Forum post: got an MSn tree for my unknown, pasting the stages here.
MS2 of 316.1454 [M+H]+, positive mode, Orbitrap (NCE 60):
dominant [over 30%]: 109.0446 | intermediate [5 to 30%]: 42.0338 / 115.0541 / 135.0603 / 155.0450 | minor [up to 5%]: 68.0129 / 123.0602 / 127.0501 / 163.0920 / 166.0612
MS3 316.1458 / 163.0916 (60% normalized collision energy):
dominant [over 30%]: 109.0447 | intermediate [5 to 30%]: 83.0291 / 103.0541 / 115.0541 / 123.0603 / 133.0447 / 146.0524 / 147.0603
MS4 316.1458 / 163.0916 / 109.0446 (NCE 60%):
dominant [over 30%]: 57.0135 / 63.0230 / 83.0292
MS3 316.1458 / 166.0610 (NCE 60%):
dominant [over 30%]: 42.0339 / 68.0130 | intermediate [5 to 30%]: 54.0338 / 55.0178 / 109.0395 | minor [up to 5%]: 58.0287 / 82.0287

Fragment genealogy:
C17H19FN3O2+, minus C6H7N3O2 gives C11H12F+, minus C4H6 gives C7H6F+
C17H19FN3O2+, minus C10H11F gives C7H8N3O2+
What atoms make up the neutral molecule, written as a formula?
C17H18FN3O2
Resolved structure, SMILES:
O(C)c1cc(C(=O)N2CCCC2Cc2ccc(F)cc2)ncn1
